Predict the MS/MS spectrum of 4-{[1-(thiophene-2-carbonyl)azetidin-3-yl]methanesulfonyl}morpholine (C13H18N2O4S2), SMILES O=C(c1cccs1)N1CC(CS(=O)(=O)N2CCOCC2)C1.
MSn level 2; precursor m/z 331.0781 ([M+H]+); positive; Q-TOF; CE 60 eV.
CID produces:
strong (>30%): 110.9908
medium (5-30%): 100.0766 82.9958
Ion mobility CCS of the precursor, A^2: 171.1
